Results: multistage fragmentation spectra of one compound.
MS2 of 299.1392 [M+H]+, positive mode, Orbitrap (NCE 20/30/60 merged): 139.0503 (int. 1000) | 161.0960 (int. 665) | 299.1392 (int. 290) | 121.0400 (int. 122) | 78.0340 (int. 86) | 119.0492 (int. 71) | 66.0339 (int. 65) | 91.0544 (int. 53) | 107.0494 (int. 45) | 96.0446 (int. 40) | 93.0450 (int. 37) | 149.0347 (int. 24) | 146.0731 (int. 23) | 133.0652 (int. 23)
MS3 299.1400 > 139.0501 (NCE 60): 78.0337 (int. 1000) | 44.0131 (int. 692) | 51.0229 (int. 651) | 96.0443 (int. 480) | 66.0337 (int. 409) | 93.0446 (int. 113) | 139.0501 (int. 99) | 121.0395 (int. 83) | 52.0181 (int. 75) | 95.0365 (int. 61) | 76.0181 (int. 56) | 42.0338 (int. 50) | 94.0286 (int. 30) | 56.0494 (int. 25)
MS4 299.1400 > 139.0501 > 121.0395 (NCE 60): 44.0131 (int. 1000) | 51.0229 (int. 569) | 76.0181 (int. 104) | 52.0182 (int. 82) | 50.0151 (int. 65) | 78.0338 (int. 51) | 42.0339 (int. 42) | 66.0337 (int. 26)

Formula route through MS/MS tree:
C17H19N2O3+ -(C11H12O)-> C6H7N2O2+ -(H2O)-> C6H5N2O+
FORMULA: C17H18N2O3
SMILES: O=c1cc(C(=O)NC2CC(C)(C)Oc3ccccc32)cc[nH]1
